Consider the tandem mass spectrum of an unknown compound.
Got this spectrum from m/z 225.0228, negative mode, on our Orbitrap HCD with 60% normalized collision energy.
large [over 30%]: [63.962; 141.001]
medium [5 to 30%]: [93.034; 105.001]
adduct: [M-H]-
fragments: 141.001 C6H5O2S-, 105.001 C3H5O2S-, 63.962 O2S-
formula: C10H10O4S
rdbe: 6
smiles: O=C(O)C1(S(=O)(=O)c2ccccc2)CC1
name: 1-(phenylsulfonyl)cyclopropanecarboxylic acid
